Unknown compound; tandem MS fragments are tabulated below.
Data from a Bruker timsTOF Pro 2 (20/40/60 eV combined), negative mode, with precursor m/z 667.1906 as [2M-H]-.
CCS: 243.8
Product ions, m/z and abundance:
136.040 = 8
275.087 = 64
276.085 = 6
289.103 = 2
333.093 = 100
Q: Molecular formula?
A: C16H18N2O4S
Q: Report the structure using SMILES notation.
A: Cc1cnc(C(C)(C)NC(=O)c2cccc(OCC(=O)O)c2)s1
